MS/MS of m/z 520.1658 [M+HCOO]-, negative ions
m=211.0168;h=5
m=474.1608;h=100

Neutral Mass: 475.1678
Candidate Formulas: C25H25N5O3S (-0.4 ppm), C15H28F6N3O5P (+1.1 ppm), C15H30ClN5O10 (-1.1 ppm), C21H34Cl2F3NOS (-3.0 ppm), C14H28Cl2F5N7O (+4.9 ppm); 131 CHNOPSFCl formulas within 5 ppm
Formula: C25H25N5O3S
Smiles: NS(=O)(=O)c1cccc(CNC(=O)NCc2cn(Cc3ccccc3)nc2-c2ccccc2)c1
Instrument: Orbitrap ID-X
Collision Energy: NCE 20
